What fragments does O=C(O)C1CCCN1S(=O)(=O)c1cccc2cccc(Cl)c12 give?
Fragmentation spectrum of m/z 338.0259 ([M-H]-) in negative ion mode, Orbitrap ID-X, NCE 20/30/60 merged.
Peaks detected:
mz 161.015 intensity 466, mz 177.010 intensity 161, mz 205.004 intensity 50, mz 224.976 intensity 1000, mz 338.023 intensity 98
